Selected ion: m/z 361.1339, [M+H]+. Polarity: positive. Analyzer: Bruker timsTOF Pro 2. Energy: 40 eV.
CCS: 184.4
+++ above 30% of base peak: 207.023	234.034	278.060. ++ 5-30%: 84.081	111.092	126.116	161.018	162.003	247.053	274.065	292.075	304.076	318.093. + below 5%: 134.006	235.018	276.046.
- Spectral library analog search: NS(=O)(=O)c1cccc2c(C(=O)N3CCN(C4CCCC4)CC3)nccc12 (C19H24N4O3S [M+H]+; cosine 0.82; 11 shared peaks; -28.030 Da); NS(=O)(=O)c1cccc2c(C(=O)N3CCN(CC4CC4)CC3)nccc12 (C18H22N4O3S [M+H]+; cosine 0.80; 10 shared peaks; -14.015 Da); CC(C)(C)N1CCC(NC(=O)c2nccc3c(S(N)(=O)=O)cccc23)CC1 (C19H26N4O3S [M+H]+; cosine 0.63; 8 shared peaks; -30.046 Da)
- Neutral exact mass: 360.1256
- Candidate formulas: C12H23F2N2O6P (+1.2 ppm), C17H20N4O3S (+2.8 ppm), C19H18F2N2O3 (-5.3 ppm), C11H23Cl2FN6O2 (+6.3 ppm), C12H25ClN2O8 (-9.2 ppm); 98 CHNOPSFCl formulas within 10 ppm
- What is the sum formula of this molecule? C17H20N4O3S
- Structure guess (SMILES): NS(=O)(=O)c1cccc2c(C(=O)N3CCN(C4CC4)CC3)nccc12
- Which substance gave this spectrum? 1-(4-cyclopropylpiperazine-1-carbonyl)isoquinoline-5-sulfonamide
